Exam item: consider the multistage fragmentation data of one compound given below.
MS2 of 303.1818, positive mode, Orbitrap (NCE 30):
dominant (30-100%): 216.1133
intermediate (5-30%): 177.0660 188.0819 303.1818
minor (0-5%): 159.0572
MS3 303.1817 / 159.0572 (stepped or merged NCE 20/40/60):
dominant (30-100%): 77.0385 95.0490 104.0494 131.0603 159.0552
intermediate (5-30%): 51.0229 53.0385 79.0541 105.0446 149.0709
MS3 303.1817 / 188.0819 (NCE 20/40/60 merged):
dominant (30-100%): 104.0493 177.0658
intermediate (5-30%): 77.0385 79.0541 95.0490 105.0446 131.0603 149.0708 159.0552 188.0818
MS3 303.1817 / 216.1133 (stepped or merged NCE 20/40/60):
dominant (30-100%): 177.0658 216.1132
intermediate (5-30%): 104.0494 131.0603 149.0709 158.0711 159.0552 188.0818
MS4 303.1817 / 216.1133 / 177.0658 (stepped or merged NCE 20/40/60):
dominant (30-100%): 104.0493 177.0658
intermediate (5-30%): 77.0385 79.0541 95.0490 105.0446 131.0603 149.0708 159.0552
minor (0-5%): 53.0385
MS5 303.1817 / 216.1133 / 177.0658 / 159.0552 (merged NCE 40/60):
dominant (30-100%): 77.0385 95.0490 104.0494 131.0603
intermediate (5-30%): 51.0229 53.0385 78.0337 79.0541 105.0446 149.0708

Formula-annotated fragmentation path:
C16H23N4O2+, minus C6H13NO gives C10H10N3O+
C16H23N4O2+, minus C4H9NO gives C12H14N3O+
Q: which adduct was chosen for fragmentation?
[M+H]+
Deduce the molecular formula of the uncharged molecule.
C16H22N4O2
Proposed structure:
Cc1ccn2cc(C(=O)NCCCN3CCOCC3)nc2c1
